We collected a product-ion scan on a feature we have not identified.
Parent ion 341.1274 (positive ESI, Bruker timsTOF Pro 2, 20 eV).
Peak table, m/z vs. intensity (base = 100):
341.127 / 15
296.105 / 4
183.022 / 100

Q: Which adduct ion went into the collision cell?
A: [M+H]+
Q: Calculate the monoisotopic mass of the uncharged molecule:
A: 340.1190
Q: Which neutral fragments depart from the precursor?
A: CH3NO (formamide (or NH3 + CO)) to 296.105
Q: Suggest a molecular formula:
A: C16H21ClN2O4
Q: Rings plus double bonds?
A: 7
Q: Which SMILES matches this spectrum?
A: C1CCN(Cc2cc(Cl)c3c(c2)OCCO3)C1(COC)C(N)=O
